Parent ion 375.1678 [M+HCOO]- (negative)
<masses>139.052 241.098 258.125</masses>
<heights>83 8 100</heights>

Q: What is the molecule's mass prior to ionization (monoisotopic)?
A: 330.1692
Q: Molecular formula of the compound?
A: C17H22N4O3
Q: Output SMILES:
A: Cc1cccc(N(CCC(N)=O)Cc2cc(=O)n(C)c(=O)n2C)c1
Q: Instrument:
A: Bruker timsTOF Pro 2
Q: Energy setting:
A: 20 eV
Q: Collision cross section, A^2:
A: 194.2
